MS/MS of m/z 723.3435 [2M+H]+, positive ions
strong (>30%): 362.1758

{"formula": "C23H23NO3", "precursor_ion": "C46H47N2O6+", "fragments": "362.1758 C23H24NO3+", "instrument": "Bruker timsTOF Pro 2", "collision_energy": "40 eV", "ccs": "259.8"}
